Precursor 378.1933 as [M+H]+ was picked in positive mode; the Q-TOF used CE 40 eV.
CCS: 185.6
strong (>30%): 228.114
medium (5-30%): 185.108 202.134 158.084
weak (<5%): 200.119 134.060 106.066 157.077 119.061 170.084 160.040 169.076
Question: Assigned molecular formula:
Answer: C21H23N5O2
Question: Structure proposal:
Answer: NC(=O)c1ccc(CNC(=O)N2CCC(c3nc4ccccc4[nH]3)CC2)cc1
